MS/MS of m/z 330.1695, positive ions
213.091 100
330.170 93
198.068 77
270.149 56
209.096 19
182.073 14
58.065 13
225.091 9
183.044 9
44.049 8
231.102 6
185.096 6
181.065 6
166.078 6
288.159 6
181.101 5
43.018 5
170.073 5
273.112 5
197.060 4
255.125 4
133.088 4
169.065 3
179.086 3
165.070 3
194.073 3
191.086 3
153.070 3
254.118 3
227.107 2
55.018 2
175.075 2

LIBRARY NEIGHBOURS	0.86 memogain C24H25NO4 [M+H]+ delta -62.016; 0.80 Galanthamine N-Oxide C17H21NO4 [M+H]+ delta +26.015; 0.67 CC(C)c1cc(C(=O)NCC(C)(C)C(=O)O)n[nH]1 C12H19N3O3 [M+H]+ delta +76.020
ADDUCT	[M+H]+
NEUTRAL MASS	329.1627
CANDIDATE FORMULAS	C9H21F2N7O4 (-0.3 ppm), C17H25F2NOS (-0.8 ppm), C19H23NO4 (-1.5 ppm), C12H20FN7O3 (+3.2 ppm); 19 CHNOPSFCl formulas within 5 ppm
FORMULA	C19H23NO4
NEUTRAL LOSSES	C2H4O2 (acetic acid) to 270.149
CLASS	Amaryllidaceae alkaloids
NP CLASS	Alkaloids > Tyrosine alkaloids
SMILES	COc1ccc2c3c1OC1CC(OC(C)=O)C=CC31CCN(C)C2
NAME	O-Acetylgalanthamine
MAIN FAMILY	Amaryllidaceae
INSTRUMENT	Orbitrap ID-X
COLLISION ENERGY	NCE 20/30/60 merged
